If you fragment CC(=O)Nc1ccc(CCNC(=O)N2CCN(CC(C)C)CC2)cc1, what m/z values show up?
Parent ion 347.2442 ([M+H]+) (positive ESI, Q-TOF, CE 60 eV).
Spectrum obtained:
+++ (over 30%) | 87.092 [C4H11N2+]; 100.113 [C6H14N+]; 143.155 [C8H19N2+]
++ (5 to 30%) | 85.077 [C4H9N2+]; 120.081 [C8H10N+]; 141.139 [C8H17N2+]
+ (up to 5%) | 70.066 [C4H8N+]; 103.055 [C8H7+]; 113.072 [C5H9N2O+]
